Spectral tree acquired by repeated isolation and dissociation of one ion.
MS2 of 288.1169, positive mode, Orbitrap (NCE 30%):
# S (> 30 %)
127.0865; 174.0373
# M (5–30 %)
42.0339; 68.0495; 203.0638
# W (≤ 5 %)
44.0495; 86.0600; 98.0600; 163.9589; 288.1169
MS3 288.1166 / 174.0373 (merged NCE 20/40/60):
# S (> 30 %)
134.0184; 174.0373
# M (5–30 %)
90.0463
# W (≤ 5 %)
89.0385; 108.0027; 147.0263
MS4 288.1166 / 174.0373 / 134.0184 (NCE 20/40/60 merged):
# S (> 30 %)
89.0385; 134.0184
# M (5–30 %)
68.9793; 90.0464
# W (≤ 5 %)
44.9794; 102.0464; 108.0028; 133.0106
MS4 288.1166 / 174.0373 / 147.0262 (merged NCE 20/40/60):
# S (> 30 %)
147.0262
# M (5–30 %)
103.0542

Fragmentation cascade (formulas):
C15H18N3OS+, minus C5H10N2O gives C10H8NS+, minus C2H2N gives C8H6S+
C15H18N3OS+, minus C5H10N2O gives C10H8NS+, minus CHN gives C9H7S+
How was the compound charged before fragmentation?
[M+H]+
Formula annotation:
C15H17N3OS
Report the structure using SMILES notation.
CNC(=O)C1CN(Cc2nc(-c3ccccc3)cs2)C1
